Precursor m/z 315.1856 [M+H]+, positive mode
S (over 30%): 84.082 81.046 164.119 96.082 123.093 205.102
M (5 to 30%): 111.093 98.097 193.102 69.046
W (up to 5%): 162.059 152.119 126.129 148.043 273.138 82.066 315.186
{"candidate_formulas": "C14H23F5N2 (+0.6 ppm), C14H26N4O2S (+2.2 ppm), C21H27Cl (-5.7 ppm); 23 CHNOPSFCl formulas within 10 ppm", "formula": "C14H26N4O2S", "fragments": "164.119 C9H14N3+, 84.082 C5H10N+, 81.046 C4H5N2+", "smiles": "CC(C)n1cncc1CN1CCCC(S(=O)(=O)N(C)C)C1", "instrument": "Bruker timsTOF Pro 2", "collision_energy": "40 eV", "ccs": "169.8"}
